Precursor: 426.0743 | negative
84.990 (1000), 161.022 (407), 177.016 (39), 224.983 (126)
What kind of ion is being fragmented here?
[M-H]-
Which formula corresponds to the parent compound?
C18H16F3N3O4S
The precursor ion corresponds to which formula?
C18H15F3N3O4S-
Which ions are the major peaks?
224.983 C7H4F3O3S-, 161.022 C7H4F3O-, 84.990 CF3O-
Which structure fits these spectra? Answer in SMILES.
Cc1c(NS(=O)(=O)c2ccc(OC(F)(F)F)cc2)c(=O)n(-c2ccccc2)n1C
Instrument:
Bruker timsTOF Pro 2
CE:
60 eV
CCS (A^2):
194.5
